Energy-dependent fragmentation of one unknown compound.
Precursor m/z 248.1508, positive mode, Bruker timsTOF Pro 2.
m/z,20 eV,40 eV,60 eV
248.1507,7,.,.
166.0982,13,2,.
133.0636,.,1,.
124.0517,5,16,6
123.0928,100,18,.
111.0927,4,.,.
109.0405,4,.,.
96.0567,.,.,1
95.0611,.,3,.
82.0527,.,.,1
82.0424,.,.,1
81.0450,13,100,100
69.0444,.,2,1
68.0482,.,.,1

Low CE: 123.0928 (C7H11N2+) most intense. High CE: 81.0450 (C4H5N2+) most intense.
1. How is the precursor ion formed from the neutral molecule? [M+H]+
2. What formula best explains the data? C12H17N5O
3. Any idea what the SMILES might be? CCCn1cc(CNc2nc(C3CC3)no2)cn1
